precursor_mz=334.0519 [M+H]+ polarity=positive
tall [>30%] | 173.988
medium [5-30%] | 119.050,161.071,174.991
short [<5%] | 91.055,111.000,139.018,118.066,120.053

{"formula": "C16H13Cl2N3O", "fragments": "173.988 C7H6Cl2N+, 161.071 C9H9N2O+, 91.055 C7H7+", "smiles": "Cc1ccccc1-c1nnc(CNc2cc(Cl)ccc2Cl)o1", "instrument": "Bruker timsTOF Pro 2", "collision_energy": "40 eV", "ccs": "174.3"}
